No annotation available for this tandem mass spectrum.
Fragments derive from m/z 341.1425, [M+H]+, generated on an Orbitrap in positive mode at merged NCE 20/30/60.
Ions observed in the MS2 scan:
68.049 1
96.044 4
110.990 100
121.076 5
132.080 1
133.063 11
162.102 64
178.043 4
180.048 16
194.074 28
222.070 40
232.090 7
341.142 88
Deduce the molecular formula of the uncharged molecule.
C18H20N4OS
Can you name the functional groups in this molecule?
amide; pyridine; pyrrolidine; thiophene; imidazole
Putative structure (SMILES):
n1c(CCC)n(C2CCN(C(=O)c3ccsc3)C2)c2ncccc12
Which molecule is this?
3-{2-PROPYL-3H-IMIDAZO[4,5-B]PYRIDIN-3-YL}-1-(THIOPHENE-3-CARBONYL)PYRROLIDINE
